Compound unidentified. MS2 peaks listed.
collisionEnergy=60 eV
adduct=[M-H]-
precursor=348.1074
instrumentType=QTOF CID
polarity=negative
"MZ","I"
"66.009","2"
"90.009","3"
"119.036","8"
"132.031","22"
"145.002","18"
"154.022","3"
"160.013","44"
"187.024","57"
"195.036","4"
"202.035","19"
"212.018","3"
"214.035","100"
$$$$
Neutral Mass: 349.1150
Precursor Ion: C16H13F3N5O-
Fragments: 214.035 C7H3F3N5-, 187.024 C6H2F3N4-, 132.031 C5H2N5-
Formula: C16H14F3N5O
Rdbe: 11
Groups: benzene ring; pyrimidine; trifluoromethyl
Name: N-[(3,4-dihydro-2H-1-benzopyran-4-yl)methyl]-5-(trifluoromethyl)-[1,2,4]triazolo[1,5-a]pyrimidin-7-amine
Smiles: FC(F)(F)c1cc(NCC2CCOc3ccccc32)n2ncnc2n1
